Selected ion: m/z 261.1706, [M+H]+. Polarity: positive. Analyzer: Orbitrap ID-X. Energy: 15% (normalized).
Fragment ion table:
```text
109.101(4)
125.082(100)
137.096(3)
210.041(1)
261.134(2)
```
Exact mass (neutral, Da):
260.1637
Give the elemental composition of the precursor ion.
C14H21N4O+
MS2 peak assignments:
137.096 C9H13O+, 125.082 C5H9N4+, 109.101 C8H13+
Interpret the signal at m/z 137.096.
C9H13O+
How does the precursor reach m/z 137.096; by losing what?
C5H8N4
Formula:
C14H20N4O
How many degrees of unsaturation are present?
7
Identify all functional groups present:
amide
Structure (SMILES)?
O=C(CC1CC2CCC1C2)N1CCCc2n[nH]nc21
